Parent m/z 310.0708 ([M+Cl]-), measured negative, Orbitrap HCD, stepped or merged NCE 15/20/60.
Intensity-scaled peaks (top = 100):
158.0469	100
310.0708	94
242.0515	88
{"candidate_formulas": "C10H15F2N5S (-0.8 ppm), C8H17F3N3O2P (+1.3 ppm), C12H13N5O3 (-1.6 ppm), C11H21Cl2F2N (-1.9 ppm), C7H13F4N5O2 (+3.1 ppm); 13 CHNOPSFCl formulas within 5 ppm", "formula": "C12H13N5O3", "fragments": "158.0469 C7H4N5-", "class": "Purines and purine derivatives", "smiles": "O1C(CO)C(O)CC1n1cnc2c1ncn1ccnc21", "name": "Ethenodeoxyadenosine"}
